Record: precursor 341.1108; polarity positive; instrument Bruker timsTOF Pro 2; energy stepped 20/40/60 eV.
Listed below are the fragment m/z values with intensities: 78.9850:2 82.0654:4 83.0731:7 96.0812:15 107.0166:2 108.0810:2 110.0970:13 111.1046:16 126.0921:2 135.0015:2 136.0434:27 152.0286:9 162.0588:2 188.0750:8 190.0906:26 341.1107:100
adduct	[M+H]+
neutral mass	340.1028
precursor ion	C14H21N4O2S2+
fragments	190.0906 C8H16NO2S+; 136.0434 C4H10NO2S+; 111.1046 C7H13N+; 110.0970 C7H12N+; 96.0812 C6H10N+
formula	C14H20N4O2S2
rdbe	7
groups	tertiary amine; aniline nitrogen; piperidine; thiophene; pyrimidine
smiles	c12sccc1ncnc2NC1CCN(CCS(C)(=O)=O)CC1
